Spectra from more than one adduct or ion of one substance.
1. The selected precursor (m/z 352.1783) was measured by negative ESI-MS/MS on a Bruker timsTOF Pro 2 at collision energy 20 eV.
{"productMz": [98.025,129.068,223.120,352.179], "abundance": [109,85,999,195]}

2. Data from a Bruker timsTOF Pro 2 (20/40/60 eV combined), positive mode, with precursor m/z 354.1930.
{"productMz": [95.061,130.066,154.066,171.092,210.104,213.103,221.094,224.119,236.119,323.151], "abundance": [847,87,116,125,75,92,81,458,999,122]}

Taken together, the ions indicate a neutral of 353.1856 from 352.1783 as [M-H]-, 353.1857 from 354.1930 as [M+H]+.
{"formula": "C19H23N5O2", "fragments": "from the [M-H]- precursor, 223.120 C10H15N4O2-, 129.068 C5H9N2O2-, 98.025 C4H4NO2-", "name": "2-acetamido-3-(1H-indol-3-yl)-N-methyl-N-[(1-methyl-1H-pyrazol-4-yl)methyl]propanamide", "smiles": "CC(=O)NC(Cc1c[nH]c2ccccc12)C(=O)N(C)Cc1cnn(C)c1"}
